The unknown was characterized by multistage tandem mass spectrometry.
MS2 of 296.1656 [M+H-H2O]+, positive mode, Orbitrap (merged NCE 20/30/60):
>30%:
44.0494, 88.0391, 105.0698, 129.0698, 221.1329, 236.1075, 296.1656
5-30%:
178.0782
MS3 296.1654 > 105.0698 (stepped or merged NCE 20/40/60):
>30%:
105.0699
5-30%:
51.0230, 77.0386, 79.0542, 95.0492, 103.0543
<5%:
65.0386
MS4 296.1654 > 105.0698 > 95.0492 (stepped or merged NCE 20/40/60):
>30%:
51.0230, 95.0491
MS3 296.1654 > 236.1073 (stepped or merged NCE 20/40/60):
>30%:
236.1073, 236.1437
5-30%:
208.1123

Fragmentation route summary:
C19H22NO2+ -(C11H13NO2)-> C8H9+
C19H22NO2+ -(C3H8O)-> C16H14NO+
{"formula": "C19H23NO3", "class": "Organoheterocyclic compounds > Indoles and derivatives", "name": "Mavoglurant", "smiles": "C1(O)(C#Cc2cccc(C)c2)CCCC2C1CCN2C(=O)OC"}
